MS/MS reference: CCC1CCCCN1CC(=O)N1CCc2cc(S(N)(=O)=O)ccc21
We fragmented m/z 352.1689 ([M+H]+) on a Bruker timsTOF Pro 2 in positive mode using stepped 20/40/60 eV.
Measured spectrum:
{126.128,100.0  352.170,90.6  98.097,13.9  84.081,10.1  95.086,4.2  211.054,2.6}
Ion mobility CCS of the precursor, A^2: 192.2
